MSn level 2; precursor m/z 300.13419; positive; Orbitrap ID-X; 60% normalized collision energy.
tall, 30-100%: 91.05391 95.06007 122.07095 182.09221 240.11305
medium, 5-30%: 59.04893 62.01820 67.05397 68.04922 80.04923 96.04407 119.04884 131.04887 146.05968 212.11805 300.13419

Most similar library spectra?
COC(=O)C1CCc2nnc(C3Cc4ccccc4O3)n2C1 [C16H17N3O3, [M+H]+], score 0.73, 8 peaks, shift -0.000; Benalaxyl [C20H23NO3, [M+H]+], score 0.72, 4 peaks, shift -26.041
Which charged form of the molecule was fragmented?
[M+H]+
Formula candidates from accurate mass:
C16H17N3O3 (-0.3 ppm), C9H23ClN5O2P (-2.9 ppm), C11H20F3N3OS (-3.4 ppm), C10H23Cl2N5O (-3.5 ppm); 16 CHNOPSFCl formulas within 5 ppm
Which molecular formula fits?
C16H17N3O3
Which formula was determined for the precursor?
C16H18N3O3+
Substructure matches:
ester, methoxy, benzene ring
What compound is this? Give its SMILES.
COC(=O)C1CCn2c(nnc2C2Cc3ccccc3O2)C1
